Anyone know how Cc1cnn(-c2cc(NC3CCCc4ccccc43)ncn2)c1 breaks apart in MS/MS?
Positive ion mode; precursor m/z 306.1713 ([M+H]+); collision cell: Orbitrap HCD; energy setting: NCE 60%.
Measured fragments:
- +++ (above 30% of base peak): 131.085 [C10H11+],176.093 [C8H10N5+]
- ++ (5-30%): 83.060 [C4H7N2+],91.054 [C7H7+],94.065,129.070 [C10H9+]
- + (below 5%): 67.029 [C3H3N2+],116.062 [C9H8+],121.076,132.055 [C7H6N3+],133.063 [C7H7N3+],149.082
